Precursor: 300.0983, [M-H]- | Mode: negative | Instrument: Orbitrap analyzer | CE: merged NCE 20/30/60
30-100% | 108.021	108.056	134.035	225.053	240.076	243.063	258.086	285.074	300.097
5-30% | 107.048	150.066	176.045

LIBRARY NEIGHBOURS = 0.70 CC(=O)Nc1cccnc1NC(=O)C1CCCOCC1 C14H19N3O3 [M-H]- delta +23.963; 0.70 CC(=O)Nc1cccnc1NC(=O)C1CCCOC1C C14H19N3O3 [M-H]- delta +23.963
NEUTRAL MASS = 301.1063
FORMULA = C15H15N3O4
NAME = 2-{[3-(acetylamino)-2-pyridinyl]oxy}-5-methoxybenzamide
SMILES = COc1ccc(Oc2ncccc2NC(C)=O)c(C(N)=O)c1
